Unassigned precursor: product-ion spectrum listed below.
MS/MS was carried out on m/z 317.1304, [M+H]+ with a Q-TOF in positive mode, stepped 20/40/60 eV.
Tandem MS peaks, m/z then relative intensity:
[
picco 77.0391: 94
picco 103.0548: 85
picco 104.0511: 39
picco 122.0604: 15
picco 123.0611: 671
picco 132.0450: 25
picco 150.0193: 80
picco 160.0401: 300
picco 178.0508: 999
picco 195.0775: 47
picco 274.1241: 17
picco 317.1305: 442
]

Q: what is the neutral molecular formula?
C17H17FN2O3
Structural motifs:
amide, lactam, benzene ring, furan, aryl fluoride
Q: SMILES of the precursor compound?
Cc1ccc(CNC(=O)c2coc3c2C(=O)NCCC3)cc1F
Which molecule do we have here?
N-[(3-fluoro-4-methylphenyl)methyl]-4-oxo-4H,5H,6H,7H,8H-furo[3,2-c]azepine-3-carboxamide
